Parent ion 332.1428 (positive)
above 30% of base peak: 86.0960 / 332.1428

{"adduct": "[M+H]+", "formula": "C17H21N3O2S", "fragments": "86.0960 C5H12N+", "groups": "amide; tertiary amine; furan; thiophene", "smiles": "CCN(CC)CC(=O)N1N=C(c2cccs2)CC1c1ccco1", "instrument": "Orbitrap ID-X", "collision_energy": "NCE 20"}
